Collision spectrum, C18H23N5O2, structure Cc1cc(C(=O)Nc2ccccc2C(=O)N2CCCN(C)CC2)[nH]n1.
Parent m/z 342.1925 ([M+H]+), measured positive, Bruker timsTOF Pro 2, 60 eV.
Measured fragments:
major [above 30% of base peak]: 109.041
moderate [5-30%]: 146.025, 120.046
minor [below 5%]: 90.035, 115.124, 228.078, 87.093, 92.050
CCS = 178.8
